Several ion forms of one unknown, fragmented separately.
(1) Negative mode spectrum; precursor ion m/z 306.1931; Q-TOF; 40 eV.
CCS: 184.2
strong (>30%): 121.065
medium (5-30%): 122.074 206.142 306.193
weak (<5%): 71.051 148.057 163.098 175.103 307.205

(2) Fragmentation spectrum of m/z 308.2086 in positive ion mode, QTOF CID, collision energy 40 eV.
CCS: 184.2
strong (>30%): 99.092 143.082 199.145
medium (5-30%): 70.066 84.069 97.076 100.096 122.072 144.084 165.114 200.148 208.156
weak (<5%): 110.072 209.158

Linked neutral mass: 307.2004 from 306.1931 as [M-H]-, 307.2013 from 308.2086 as [M+H]+
1. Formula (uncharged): C15H25N5O2
2. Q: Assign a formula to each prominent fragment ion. from the [M-H]- precursor, 206.142 C10H16N5-; 163.098 C8H11N4-; 122.074 C6H8N3-; 71.051 C4H7O-
3. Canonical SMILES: CC(C)COC(=O)N1CCN(Cc2nc(C3CC3)n[nH]2)CC1
